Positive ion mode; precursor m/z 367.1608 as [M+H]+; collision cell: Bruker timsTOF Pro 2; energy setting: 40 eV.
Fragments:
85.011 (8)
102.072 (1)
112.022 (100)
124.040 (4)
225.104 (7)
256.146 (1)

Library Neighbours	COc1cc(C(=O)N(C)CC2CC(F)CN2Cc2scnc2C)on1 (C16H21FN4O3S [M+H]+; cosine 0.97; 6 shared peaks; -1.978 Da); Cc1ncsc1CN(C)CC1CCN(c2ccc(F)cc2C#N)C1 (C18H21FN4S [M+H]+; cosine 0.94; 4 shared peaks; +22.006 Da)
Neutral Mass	366.1526
Candidate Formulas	C17H23FN4O2S (+2.6 ppm), C14H22ClF3N6 (-3.1 ppm), C16H25ClF6 (-3.8 ppm), C17H28F2O2S2 (+10.0 ppm); 83 CHNOPSFCl formulas within 10 ppm
Formula	C17H23FN4O2S
Groups	amide; tertiary amine; pyrrolidine; thiazole
Smiles	Cc1ncsc1CN1CC(F)CC1CN(C)C(=O)c1c(C)noc1C
